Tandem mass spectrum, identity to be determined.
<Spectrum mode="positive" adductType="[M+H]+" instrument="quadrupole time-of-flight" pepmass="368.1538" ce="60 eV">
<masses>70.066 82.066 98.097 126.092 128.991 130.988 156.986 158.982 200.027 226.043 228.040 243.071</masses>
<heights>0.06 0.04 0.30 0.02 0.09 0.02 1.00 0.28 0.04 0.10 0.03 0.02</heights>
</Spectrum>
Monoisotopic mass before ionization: 367.1463. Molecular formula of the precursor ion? C18H24ClFN3O2+. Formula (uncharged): C18H23ClFN3O2. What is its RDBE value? 8. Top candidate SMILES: CC1NCCCC1C(=O)N1CCN(C(=O)c2ccc(Cl)cc2F)CC1.
